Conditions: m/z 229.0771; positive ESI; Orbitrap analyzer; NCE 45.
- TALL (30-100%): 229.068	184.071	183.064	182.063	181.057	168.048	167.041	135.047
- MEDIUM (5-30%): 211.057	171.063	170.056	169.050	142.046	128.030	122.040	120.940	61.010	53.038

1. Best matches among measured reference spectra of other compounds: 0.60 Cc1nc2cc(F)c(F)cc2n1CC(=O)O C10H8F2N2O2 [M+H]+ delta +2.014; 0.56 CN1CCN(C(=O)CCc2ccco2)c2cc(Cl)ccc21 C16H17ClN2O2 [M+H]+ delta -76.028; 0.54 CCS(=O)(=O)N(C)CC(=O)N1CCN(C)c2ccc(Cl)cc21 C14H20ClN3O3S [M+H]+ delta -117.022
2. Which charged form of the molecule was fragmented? [M+H-H2O]+
3. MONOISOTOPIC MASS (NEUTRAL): 246.0805
4. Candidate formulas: C13H11FN2O2 (-0.3 ppm), C5H13ClF2N6O (-1.4 ppm), C10H15ClF4 (+2.2 ppm), C14H15O2P (-2.3 ppm), C7H17Cl2FN4 (-4.2 ppm); 11 CHNOPSFCl formulas within 5 ppm
5. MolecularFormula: C13H11FN2O2
6. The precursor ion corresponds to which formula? C13H10FN2O+
7. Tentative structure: O=C(O)c1nn(-c2ccccc2F)c2c1CCC2
8. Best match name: 1-(2-fluorophenyl)-1H,4H,5H,6H-cyclopenta[c]pyrazole-3-carboxylic acid
